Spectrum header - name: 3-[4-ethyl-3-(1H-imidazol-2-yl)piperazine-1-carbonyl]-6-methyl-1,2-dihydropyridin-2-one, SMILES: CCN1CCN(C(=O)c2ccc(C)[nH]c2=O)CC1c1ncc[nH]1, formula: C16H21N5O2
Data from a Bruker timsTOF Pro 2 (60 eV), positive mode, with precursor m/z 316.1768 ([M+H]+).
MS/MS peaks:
+++ [> 30 %]: 136.0400 [C7H6NO2+] 97.0766 [C5H9N2+] 112.1002 [C6H12N2+] | ++ [5–30 %]: 108.0450 [C6H6NO+] 80.0505 [C5H6N+] 84.0690 [C4H8N2+] 83.0614 [C4H7N2+] 84.0818 [C5H10N+]
